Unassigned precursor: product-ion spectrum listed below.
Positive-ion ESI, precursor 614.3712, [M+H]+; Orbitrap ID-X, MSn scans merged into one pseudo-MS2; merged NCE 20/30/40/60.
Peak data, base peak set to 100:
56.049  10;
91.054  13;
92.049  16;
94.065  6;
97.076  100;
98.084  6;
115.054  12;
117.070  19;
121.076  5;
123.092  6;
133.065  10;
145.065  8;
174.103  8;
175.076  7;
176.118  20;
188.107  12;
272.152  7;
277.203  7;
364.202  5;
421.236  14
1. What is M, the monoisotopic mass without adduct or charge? 613.3628
2. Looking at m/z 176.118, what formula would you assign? C10H14N3+
3. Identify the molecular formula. C36H47N5O4
4. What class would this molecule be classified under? Organic acids and derivatives > Carboxylic acids and derivatives > Amino acids, peptides, and analogues
5. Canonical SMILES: CC(C)(C)NC(=O)C1CN(Cc2cccnc2)CCN1CC(O)CC(Cc1ccccc1)C(=O)NC1c2ccccc2CC1O
6. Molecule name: indinavir
